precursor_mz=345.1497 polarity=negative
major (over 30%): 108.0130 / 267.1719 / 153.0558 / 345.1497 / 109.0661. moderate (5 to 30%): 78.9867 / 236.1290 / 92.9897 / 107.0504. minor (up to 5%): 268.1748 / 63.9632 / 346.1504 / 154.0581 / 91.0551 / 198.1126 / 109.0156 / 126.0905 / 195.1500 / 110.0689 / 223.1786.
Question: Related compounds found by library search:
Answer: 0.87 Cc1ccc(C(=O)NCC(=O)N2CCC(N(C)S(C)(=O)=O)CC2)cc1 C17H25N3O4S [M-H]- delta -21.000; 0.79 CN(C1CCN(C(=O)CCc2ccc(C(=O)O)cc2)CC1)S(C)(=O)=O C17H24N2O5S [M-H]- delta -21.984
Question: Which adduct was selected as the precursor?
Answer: [M-H]-
Question: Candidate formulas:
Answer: C11H22F4N6S (+2.0 ppm), C15H26N2O5S (+2.1 ppm), C18H23ClN4O (+2.7 ppm), C15H26F4O2S (-5.7 ppm), C8H18F4N10O (-9.1 ppm); 65 CHNOPSFCl formulas within 10 ppm
Question: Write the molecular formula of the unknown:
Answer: C15H26N2O5S
Question: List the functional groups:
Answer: carboxylic acid, amide, sulfonamide, piperidine
Question: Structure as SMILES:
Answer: CN(C1CCN(C(=O)C2CCCC(C(=O)O)C2)CC1)S(C)(=O)=O
Question: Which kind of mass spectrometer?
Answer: Bruker timsTOF Pro 2
Question: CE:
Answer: 40 eV
Question: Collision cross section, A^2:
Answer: 181.9
